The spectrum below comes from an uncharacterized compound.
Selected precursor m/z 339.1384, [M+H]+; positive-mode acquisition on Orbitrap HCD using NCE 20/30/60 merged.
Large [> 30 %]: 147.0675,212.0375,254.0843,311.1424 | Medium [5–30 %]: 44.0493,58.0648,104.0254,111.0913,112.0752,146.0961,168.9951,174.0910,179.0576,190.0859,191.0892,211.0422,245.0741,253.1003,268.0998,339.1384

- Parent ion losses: CO (carbon monoxide) to 311.1424
- Based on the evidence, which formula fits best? C16H22N2O4S
- List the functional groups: amide, lactam, benzene ring, piperazine
- Inferred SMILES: c1c(C(=O)N2CCNC(=O)C2(C)C)cccc1S(=O)(=O)C(C)C
